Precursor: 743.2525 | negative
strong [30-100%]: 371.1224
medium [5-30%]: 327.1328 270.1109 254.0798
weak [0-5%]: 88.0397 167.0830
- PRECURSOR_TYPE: [2M-H]-
- State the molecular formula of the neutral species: C17H19F3N2O4
- Give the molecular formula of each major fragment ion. 371.1224 C17H18F3N2O4-; 327.1328 C16H18F3N2O2-; 270.1109 C14H15F3NO-; 254.0798 C13H11F3NO-
- Determine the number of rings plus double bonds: 8
- Any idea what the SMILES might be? CN(CC(=O)O)C(=O)C1CCC(=O)N(C)C1c1ccc(C(F)(F)F)cc1
- Which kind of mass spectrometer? Bruker timsTOF Pro 2
- Which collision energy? 40 eV
- Collision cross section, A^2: 254.1
